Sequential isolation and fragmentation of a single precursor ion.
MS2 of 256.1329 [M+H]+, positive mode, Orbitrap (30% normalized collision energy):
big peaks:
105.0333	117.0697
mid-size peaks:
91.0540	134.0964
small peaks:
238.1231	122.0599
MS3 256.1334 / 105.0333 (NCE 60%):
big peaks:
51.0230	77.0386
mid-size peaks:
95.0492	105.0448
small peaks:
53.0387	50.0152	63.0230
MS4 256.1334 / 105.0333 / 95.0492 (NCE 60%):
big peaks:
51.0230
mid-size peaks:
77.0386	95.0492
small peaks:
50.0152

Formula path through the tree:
C16H18NO2+, minus C9H13NO gives C7H5O+
Question: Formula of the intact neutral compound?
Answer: C16H17NO2
Question: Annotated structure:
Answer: O=C(NC(CO)Cc1ccccc1)c1ccccc1
Question: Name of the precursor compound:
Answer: N-benzoylphenylalaninol
